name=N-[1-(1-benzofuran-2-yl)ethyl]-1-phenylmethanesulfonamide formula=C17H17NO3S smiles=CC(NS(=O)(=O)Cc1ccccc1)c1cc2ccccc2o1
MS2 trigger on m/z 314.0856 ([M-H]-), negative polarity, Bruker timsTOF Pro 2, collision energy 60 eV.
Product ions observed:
strong (>30%): 63.963 117.034
medium (5-30%): 77.966 77.978 116.049
weak (<5%): 64.971 116.053
